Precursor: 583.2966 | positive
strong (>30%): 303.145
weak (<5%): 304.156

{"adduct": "[2M+Na]+", "neutral_mass": "280.1535", "formula": "C13H20N4O3", "precursor_ion": "C26H40N8NaO6+", "instrument": "Bruker timsTOF Pro 2", "collision_energy": "20 eV", "ccs": "254.6"}
